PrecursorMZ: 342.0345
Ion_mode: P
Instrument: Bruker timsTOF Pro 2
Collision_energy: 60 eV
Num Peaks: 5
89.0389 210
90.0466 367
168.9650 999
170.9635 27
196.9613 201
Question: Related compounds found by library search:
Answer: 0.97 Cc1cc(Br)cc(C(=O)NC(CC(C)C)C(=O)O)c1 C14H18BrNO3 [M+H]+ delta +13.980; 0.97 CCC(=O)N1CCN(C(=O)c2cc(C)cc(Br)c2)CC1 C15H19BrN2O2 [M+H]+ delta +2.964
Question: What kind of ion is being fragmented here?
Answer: [M+H]+
Question: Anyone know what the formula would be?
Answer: C14H16BrNO4
Question: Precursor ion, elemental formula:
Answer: C14H17BrNO4+
Question: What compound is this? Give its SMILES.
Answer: Cc1ccc(Br)cc1C(=O)N1CCOC(CC(=O)O)C1
